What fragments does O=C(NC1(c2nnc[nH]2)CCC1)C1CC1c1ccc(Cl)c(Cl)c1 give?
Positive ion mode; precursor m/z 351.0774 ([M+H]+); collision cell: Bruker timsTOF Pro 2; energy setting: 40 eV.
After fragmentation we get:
Big peaks (above 30% of base peak)	122.072 [C6H8N3+], 178.019
Mid-size peaks (5-30%)	78.034 [C5H4N+], 95.061, 107.048 [C7H7O+]
Small peaks (below 5%)	120.057, 150.024 [C9H7Cl+]
Collision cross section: 189.9
